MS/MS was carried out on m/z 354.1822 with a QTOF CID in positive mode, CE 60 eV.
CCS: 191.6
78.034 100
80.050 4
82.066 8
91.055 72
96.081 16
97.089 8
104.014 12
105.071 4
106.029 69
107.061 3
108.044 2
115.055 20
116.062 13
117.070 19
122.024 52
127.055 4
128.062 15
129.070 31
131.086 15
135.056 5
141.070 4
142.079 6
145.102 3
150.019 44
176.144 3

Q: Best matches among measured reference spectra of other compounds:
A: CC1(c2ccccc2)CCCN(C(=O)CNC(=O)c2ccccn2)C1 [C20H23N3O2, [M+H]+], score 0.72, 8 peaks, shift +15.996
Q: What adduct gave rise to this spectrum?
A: [M+H]+
Q: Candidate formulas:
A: C13H23N9OS (+0.8 ppm), C20H23N3O3 (+2.8 ppm), C10H21F2N9O3 (+3.9 ppm), C14H24N7O2P (+5.7 ppm); 45 CHNOPSFCl formulas within 10 ppm
Q: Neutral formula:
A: C20H23N3O3
Q: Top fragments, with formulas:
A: 150.019 C7H4NO3+, 122.024 C6H4NO2+, 106.029 C6H4NO+, 91.055 C7H7+, 78.034 C5H4N+
Q: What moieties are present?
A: carboxylic acid; amide; tertiary amine; benzene ring; pyridine; piperidine
Q: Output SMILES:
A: CN1CCCC(CNC(=O)c2ccc(C(=O)O)nc2)C1c1ccccc1
